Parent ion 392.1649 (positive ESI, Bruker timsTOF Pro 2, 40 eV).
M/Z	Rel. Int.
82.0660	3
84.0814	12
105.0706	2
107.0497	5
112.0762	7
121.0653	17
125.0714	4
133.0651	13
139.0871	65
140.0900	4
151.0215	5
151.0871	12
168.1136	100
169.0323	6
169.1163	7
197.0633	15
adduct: [M+H]+
formula: C19H25N3O4S
smiles: O=C(CCc1ccc(S(=O)(=O)CC)cc1)N1CCCC(c2nc(C)no2)C1
